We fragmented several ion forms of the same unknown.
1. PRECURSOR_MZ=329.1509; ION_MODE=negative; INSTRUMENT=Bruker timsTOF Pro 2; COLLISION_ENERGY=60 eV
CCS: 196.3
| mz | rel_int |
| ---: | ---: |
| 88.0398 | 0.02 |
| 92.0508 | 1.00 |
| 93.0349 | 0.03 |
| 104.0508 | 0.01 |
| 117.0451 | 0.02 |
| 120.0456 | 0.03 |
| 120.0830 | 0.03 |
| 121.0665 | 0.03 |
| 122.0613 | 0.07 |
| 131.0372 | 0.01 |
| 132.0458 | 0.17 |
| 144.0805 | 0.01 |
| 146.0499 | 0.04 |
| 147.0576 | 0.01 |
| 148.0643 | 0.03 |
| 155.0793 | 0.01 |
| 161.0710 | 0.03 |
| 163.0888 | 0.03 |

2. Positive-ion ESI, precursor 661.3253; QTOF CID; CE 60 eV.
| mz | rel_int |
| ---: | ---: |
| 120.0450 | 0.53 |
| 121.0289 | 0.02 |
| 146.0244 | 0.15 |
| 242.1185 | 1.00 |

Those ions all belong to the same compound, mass 330.1582 from 329.1509 as [M-H]-, 330.1590 from 661.3253 as [2M+H]+.
Chemical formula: C18H22N2O4
Peak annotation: from the [2M+H]+ precursor, 242.1185 C15H16NO2+, 146.0244 C8H4NO2+, 120.0450 C7H6NO+
Annotation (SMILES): CC(NC(=O)c1ccc(NC(=O)CC2=CCCCC2)cc1)C(=O)O
